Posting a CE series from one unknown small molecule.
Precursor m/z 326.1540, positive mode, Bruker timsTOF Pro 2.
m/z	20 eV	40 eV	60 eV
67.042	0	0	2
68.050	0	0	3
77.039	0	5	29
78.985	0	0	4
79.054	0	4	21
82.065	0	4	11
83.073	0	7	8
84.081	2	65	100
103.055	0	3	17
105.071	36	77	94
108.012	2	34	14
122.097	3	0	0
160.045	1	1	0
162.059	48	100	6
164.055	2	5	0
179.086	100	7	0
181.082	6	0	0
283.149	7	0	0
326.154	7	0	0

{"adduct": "[M+H]+", "fragments": "162.059 C6H12NO2S+; 108.012 C2H6NO2S+; 105.071 C8H9+; 103.055 C8H7+; 84.081 C5H10N+; 82.065 C5H8N+; 79.054 C6H7+; 77.039 C6H5+", "formula": "C15H23N3O3S", "smiles": "Cc1ccccc1CNC(=O)NC1CCN(S(C)(=O)=O)CC1"}
